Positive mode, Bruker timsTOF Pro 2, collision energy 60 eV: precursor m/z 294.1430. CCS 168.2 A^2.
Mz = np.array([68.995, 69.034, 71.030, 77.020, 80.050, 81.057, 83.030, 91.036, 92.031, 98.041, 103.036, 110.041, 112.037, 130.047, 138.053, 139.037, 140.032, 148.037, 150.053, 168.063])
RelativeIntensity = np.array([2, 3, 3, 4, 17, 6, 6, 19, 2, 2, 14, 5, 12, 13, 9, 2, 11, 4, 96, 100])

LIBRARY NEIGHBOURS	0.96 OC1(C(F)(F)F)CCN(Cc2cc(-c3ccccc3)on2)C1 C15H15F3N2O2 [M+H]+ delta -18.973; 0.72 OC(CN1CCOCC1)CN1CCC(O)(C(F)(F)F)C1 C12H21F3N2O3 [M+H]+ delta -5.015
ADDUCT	[M+H]+
FORMULA	C12H18F3N3O2
SMILES	CC(C)(C)c1noc(CN2CCC(O)(C(F)(F)F)C2)n1
NAME	1-[(3-tert-butyl-1,2,4-oxadiazol-5-yl)methyl]-3-(trifluoromethyl)pyrrolidin-3-ol
